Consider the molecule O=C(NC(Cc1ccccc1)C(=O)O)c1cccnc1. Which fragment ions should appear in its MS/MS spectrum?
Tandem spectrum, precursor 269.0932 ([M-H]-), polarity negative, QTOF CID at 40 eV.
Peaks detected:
# Peak m/z,norm. int.,annotation
78.0356,100,C5H4N-
91.0548,16,C7H7-
103.0550,4,C8H7-
105.0469,3,C6H5N2-
121.0412,5,C6H5N2O-
132.0336,8,C7H4N2O-
133.0390,4,C7H5N2O-
134.0469,3,C7H6N2O-
146.0594,5,C9H8NO-
